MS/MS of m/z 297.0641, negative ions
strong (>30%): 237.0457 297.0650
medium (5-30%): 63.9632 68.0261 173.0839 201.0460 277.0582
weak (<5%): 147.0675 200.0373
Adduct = [M-H]-
Formula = C9H13F3N4O2S
Neutral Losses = FH (hydrogen fluoride) to 277.0582
Groups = sulfonamide; trifluoromethyl
Smiles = CC(C(F)(F)F)S(=O)(=O)NC1CCCn2ncnc21
Instrument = Bruker timsTOF Pro 2
Collision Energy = stepped 20/40/60 eV
Ccs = 156.5
